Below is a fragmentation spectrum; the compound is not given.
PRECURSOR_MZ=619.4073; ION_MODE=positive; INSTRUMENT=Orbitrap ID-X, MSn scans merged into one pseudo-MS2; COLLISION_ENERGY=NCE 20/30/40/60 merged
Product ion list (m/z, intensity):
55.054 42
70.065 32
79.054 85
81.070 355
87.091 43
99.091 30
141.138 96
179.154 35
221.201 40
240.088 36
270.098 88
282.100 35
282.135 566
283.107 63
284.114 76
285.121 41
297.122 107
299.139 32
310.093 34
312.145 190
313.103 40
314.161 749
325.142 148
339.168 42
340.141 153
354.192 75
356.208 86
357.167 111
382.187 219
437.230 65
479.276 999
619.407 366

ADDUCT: [M+H]+
NEUTRAL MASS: 618.4006
PRECURSOR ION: C34H51N8O3+
FRAGMENTS: 479.276 C26H35N6O3+; 382.187 C20H24N5O3+; 357.167 C17H21N6O3+; 340.141 C17H18N5O3+; 314.161 C16H20N5O2+; 312.145 C16H18N5O2+; 282.135 C15H16N5O+; 81.070 C6H9+
FORMULA: C34H50N8O3
RDBE: 14
CLASS: Pteridines and derivatives
GROUPS: amide, lactam, methoxy, tertiary amine, aniline nitrogen, benzene ring, piperazine
NAME: Volasertib
SMILES: CCC1C(=O)N(C)c2cnc(Nc3ccc(C(=O)NC4CCC(N5CCN(CC6CC6)CC5)CC4)cc3OC)nc2N1C(C)C
